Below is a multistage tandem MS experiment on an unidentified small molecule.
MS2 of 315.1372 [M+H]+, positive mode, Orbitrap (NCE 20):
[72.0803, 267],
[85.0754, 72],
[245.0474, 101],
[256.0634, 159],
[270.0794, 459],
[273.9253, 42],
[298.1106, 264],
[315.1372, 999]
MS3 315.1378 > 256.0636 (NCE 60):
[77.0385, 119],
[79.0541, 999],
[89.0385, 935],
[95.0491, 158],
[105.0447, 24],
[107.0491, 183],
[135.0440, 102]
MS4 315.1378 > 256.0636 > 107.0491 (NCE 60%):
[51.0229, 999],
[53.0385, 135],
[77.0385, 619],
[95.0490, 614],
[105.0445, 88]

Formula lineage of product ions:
C14H23N2O4S+ -(C3H9N)-> C11H14NO4S+ -(C4H7NO3S)-> C7H7O+
1. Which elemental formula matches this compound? C14H22N2O4S
2. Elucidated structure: CCOC(=O)Cc1cccc(S(=O)(=O)NC(C)CCN)c1
